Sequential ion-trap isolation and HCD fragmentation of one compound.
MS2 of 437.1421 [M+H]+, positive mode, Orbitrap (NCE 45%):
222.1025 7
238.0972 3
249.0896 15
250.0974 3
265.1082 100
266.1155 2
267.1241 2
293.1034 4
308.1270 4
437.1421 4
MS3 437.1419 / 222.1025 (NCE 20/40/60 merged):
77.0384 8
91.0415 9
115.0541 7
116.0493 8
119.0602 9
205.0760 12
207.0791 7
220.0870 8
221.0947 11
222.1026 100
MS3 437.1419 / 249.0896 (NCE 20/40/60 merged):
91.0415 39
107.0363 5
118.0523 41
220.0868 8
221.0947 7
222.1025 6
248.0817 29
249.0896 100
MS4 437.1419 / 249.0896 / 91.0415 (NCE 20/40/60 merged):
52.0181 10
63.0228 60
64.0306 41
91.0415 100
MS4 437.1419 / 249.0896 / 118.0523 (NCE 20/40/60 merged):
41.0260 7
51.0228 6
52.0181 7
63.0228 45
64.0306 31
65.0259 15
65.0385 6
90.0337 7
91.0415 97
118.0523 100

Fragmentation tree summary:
C23H19F2N4O3+, minus C9H7F2NO3 gives C14H12N3+
C23H19F2N4O3+, minus C8H8F2NO2 gives C15H11N3O+
Q: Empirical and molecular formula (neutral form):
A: C23H18F2N4O3
Q: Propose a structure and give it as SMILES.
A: O=c1c2c(nc3cc(-c4ccccc4)[nH]n13)CN(C(=O)COc1ccc(F)c(F)c1)CC2
